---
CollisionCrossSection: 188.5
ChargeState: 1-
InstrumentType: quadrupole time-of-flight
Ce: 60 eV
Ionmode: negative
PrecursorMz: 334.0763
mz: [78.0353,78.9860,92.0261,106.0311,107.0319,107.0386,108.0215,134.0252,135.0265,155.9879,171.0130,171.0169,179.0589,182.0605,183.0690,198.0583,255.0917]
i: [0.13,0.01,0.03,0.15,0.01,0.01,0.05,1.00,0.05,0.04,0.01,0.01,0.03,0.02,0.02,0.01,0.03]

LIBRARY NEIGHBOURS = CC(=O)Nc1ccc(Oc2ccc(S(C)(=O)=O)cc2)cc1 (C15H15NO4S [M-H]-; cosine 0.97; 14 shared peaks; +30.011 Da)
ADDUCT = [M-H]-
NEUTRAL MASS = 335.0827
FORMULA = C16H17NO5S
SMILES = COCC(=O)Nc1ccc(Oc2ccc(S(C)(=O)=O)cc2)cc1
